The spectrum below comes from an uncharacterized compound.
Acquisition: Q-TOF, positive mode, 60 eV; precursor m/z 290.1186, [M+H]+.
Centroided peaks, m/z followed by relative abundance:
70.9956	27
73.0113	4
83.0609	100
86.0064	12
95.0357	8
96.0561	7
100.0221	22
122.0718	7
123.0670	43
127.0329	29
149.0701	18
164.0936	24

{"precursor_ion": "C12H16N7S+", "formula": "C12H15N7S", "smiles": "CCc1cc(NCc2csc(NC)n2)n2ncnc2n1"}
